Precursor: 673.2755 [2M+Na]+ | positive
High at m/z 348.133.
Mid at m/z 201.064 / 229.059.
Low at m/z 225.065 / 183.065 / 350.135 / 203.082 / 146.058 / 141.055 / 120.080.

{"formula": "C18H19N3O3", "fragments": "348.133 C18H19N3NaO3+; 229.059 C10H10N2NaO3+; 201.064 C9H10N2NaO2+", "groups": "amide, benzene ring", "smiles": "O=C(NCC(=O)N1CCc2ccccc21)c1noc2c1CCCC2", "instrument": "Bruker timsTOF Pro 2", "collision_energy": "60 eV", "ccs": "251.3"}
